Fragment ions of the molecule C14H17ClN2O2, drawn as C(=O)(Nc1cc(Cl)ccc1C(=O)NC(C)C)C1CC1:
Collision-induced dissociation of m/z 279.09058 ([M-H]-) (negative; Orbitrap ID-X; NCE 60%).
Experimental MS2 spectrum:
41.99812:4.7, 85.02901:16.8, 90.03442:3.5, 118.02965:2.1, 126.01111:100.0, 126.09180:2.1, 158.06062:4.0, 176.07112:3.7
192.02165:5.0, 194.03706:6.3, 211.06367:2.1, 219.03249:5.0
